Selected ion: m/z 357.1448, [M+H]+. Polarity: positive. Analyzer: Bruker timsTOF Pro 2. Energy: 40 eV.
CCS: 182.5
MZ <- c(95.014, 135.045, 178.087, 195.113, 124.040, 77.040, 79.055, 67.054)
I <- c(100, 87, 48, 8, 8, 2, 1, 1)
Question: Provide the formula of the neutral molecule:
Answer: C19H20N2O5
Question: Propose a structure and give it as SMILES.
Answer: O=C(Cc1ccc2c(c1)OCO2)NC1CCN(C(=O)c2ccoc2)CC1
